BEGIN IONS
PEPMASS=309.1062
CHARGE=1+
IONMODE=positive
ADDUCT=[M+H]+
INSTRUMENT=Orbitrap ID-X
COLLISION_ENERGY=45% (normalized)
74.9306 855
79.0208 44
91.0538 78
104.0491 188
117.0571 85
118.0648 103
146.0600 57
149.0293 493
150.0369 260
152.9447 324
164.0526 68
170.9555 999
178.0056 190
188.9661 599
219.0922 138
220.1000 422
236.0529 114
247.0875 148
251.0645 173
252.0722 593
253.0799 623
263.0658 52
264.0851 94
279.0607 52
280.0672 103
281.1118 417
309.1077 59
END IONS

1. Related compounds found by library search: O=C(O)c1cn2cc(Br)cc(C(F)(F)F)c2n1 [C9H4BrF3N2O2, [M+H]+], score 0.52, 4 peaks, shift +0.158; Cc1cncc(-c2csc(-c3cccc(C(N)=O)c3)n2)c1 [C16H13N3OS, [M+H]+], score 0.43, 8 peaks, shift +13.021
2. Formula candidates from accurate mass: C15H17FN2O2S (-1.8 ppm), C18H16N2OS (+1.9 ppm), C9H20Cl2F2N4O (+2.3 ppm), C17H18ClFO2 (+3.2 ppm), C10H20F4N2S2 (-4.8 ppm); 28 CHNOPSFCl formulas within 5 ppm
3. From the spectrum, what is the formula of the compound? C18H16N2OS
4. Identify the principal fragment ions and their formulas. 281.1118 C17H17N2S+, 253.0799 C15H13N2S+, 252.0722 C15H12N2S+, 251.0645 C15H11N2S+, 247.0875 C16H11N2O+, 236.0529 C15H10NS+, 220.1000 C15H12N2+, 219.0922 C15H11N2+
5. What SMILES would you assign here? CCSc1ccc(-c2nn(-c3ccccc3)cc2C=O)cc1
